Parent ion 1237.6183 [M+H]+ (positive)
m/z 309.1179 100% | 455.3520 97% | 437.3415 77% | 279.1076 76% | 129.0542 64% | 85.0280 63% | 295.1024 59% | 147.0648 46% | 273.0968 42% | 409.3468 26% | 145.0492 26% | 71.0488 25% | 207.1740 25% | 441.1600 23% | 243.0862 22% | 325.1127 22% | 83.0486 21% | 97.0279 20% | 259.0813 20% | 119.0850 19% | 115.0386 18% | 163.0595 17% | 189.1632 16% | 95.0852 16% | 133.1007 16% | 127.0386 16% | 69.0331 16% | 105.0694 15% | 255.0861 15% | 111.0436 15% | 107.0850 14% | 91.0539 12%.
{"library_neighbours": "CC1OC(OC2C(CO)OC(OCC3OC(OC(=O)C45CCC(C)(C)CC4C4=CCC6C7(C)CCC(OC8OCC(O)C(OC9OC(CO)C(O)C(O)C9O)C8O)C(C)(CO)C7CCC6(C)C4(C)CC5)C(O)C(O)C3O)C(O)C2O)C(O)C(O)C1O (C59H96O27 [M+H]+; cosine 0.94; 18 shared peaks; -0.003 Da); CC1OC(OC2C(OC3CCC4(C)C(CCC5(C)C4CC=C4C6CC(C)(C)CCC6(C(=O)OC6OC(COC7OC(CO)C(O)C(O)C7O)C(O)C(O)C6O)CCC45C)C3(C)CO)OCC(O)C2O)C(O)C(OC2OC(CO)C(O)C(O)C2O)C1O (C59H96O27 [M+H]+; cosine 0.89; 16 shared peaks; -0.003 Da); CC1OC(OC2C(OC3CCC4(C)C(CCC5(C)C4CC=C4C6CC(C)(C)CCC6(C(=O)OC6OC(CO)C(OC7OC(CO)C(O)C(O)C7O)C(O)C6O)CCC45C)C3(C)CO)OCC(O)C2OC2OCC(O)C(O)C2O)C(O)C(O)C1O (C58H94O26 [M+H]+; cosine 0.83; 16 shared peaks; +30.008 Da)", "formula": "C59H96O27", "class": "Lipids and lipid-like molecules > Prenol lipids", "groups": "ester, alcohol, glycoside", "smiles": "CC1OC(OCC2OC(OCC3OC(OC(=O)C45CCC(C)(C)CC4C4=CCC6C7(C)CCC(OC8OCC(O)C(O)C8OC8OC(CO)C(O)C(O)C8O)C(C)(CO)C7CCC6(C)C4(C)CC5)C(O)C(O)C3O)C(O)C(O)C2O)C(O)C(O)C1O", "name": "Cauloside F", "main_family": "Ranunculaceae", "instrument": "Orbitrap ID-X", "collision_energy": "NCE 15/20/60 merged"}
